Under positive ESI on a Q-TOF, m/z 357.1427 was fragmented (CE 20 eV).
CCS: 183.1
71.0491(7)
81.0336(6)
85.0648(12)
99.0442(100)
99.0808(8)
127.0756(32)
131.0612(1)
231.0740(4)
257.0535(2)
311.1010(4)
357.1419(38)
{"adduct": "[M+H]+", "formula": "C17H19F3N2O3", "fragments": "231.0740 C10H10F3N2O+, 99.0808 C6H11O+, 85.0648 C5H9O+, 81.0336 C5H5O+, 71.0491 C4H7O+", "smiles": "CCOC1CC(c2nc(-c3ccc(COCC(F)(F)F)cc3)no2)C1"}
